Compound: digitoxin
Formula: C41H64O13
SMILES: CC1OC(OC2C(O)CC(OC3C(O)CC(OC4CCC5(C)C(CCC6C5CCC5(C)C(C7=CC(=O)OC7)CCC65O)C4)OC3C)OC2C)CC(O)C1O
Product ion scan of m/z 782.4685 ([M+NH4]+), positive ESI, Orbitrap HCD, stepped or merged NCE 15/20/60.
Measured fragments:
HIGH [30-100%]: 97.064
MID [5-30%]: 95.049	113.059	131.070
LOW [0-5%]: 69.033	79.054	147.065	375.252
